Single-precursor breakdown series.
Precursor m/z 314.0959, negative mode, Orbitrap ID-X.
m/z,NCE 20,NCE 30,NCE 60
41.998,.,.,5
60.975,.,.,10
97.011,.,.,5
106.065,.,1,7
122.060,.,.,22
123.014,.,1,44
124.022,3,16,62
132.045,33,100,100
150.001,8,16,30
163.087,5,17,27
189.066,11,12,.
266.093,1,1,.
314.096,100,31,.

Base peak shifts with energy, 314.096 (C16H16N3O2S-) first, then 132.045 (C8H6NO-) at the top of the ramp.
- Adduct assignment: [M-H]-
- Which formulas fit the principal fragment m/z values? 189.066 C10H9N2O2-, 163.087 C9H11N2O-, 150.001 C7H4NOS-, 132.045 C8H6NO-, 124.022 C6H6NS-, 123.014 C6H5NS-, 122.060 C7H8NO-
- Determine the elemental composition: C16H17N3O2S
- Candidate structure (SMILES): CNC(=O)Cc1ccc(NC(=O)c2cccnc2SC)cc1
